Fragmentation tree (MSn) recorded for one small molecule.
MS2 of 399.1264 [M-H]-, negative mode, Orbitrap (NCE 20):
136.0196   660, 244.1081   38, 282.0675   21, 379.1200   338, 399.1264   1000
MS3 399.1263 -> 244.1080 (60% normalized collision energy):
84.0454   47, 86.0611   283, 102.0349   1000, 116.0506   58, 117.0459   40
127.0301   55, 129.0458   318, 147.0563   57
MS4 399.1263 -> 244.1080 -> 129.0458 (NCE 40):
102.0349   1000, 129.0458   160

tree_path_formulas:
C20H17F2N4O3- -(C7H3F2NO)-> C13H14N3O2- -(C5H9NO2)-> C8H5N2-
Formula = C20H18F2N4O3
Smiles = O=C(Cn1nc(C(=O)N2CCOCC2)c2ccccc21)Nc1ccc(F)cc1F
Name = N-(2,4-DIFLUOROPHENYL)-2-[3-(MORPHOLINE-4-CARBONYL)-1H-INDAZOL-1-YL]ACETAMIDE
